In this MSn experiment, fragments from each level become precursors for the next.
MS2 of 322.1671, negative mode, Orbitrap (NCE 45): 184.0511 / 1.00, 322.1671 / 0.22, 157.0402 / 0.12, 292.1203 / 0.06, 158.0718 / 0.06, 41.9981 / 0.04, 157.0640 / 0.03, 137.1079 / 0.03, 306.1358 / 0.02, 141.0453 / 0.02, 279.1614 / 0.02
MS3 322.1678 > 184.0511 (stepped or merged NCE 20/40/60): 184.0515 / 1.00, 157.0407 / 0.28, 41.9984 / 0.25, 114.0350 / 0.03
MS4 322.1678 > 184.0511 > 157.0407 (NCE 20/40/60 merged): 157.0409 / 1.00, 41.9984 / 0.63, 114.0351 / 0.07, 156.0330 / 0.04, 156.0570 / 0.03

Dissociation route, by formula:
C18H20N5O- -(C8H14N2)-> C10H6N3O- -(CHN)-> C9H5N2O-
Which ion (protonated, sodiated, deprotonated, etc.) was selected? [M-H]-. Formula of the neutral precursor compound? C18H21N5O. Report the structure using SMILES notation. Cn1cc(C(=O)Nc2cccc(-c3cn[nH]c3)c2)c(C(C)(C)C)n1.
